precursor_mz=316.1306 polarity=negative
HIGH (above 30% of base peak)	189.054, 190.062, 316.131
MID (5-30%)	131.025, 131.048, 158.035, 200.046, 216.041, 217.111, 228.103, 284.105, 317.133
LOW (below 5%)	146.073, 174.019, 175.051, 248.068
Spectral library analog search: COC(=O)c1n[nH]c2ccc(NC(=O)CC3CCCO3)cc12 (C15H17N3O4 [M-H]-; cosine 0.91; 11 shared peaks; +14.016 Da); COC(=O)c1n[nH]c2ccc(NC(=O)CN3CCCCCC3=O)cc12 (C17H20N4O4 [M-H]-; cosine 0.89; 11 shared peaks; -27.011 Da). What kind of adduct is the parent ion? [M-H]-. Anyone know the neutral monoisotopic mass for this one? 317.1376. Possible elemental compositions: C16H19N3O4 (+1.0 ppm), C10H20N7O3P (+4.3 ppm), C14H16FN7O (-6.8 ppm), C11H25FNO6P (-7.8 ppm), C9H24N3O7P (+8.5 ppm); 41 CHNOPSFCl formulas within 10 ppm. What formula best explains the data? C16H19N3O4. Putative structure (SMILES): COC(=O)c1n[nH]c2ccc(NC(=O)COC3CCCC3)cc12. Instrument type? Bruker timsTOF Pro 2. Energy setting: 40 eV. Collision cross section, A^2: 180.9.
